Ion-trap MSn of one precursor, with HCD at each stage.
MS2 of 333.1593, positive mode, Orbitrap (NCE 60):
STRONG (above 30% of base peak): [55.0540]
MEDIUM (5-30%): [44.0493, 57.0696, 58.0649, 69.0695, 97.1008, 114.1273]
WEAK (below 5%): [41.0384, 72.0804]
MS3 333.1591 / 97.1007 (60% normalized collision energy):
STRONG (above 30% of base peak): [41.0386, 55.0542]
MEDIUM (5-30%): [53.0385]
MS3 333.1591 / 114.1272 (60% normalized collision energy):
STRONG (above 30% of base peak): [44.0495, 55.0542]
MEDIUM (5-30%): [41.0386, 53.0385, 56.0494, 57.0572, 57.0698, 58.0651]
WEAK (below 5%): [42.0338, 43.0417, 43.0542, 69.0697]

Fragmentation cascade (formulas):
C13H25N4O4S+, minus C6H12N4O4S gives C7H13+
C13H25N4O4S+, minus C6H9N3O4S gives C7H16N+
Adduct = [M+H]+
Formula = C13H24N4O4S
Smiles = CC(C)CC(C)(CN)NS(=O)(=O)c1cn(C)c(=O)n(C)c1=O
